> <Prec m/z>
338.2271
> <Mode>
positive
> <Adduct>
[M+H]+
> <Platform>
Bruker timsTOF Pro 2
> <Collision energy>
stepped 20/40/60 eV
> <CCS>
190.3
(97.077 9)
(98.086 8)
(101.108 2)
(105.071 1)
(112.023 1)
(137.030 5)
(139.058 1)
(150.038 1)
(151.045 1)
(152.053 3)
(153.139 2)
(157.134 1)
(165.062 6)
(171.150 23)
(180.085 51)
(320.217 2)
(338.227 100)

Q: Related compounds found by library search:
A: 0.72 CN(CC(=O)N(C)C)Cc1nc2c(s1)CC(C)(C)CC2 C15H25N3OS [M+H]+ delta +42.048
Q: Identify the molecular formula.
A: C18H31N3OS
Q: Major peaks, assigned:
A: 180.085 C10H14NS+, 171.150 C9H19N2O+, 165.062 C9H11NS+, 137.030 C7H7NS+, 98.086 C5H10N2+, 97.077 C5H9N2+
Q: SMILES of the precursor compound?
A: c1(CN2CCN(CC(C)(C)O)CC2)nc2c(s1)CC(C)(C)CC2
